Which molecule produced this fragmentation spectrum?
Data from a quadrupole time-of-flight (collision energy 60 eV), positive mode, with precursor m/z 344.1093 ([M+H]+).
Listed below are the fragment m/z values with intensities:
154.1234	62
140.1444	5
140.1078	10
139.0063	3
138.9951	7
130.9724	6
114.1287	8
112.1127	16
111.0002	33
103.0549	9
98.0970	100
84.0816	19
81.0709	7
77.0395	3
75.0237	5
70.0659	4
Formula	C16H22ClNO3S
Smiles	c1(S(=O)(=O)C(C)C(=O)N2CC(C)CC(C)C2)ccccc1Cl
